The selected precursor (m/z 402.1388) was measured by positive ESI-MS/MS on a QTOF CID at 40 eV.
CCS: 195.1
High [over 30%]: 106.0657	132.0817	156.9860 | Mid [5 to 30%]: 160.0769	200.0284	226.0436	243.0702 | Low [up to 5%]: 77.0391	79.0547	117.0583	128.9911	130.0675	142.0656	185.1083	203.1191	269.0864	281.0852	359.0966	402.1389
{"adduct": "[M+H]+", "formula": "C21H21ClFN3O2", "smiles": "O=C1Nc2ccccc2CCC1N1CCN(C(=O)c2c(F)cccc2Cl)CC1", "name": "3-[4-(2-chloro-6-fluorobenzoyl)piperazin-1-yl]-2,3,4,5-tetrahydro-1H-1-benzazepin-2-one"}
